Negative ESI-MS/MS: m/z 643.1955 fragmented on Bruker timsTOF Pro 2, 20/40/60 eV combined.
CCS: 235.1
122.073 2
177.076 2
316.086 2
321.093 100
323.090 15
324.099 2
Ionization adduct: [2M-H]-
Molecular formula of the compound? C15H16ClFN4O
Anyone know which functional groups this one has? amide, benzene ring, pyrrolidine, aryl fluoride, aryl chloride
Write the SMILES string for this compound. Cc1nc(C2CCN(C(=O)c3ccc(C)c(Cl)c3F)C2)n[nH]1
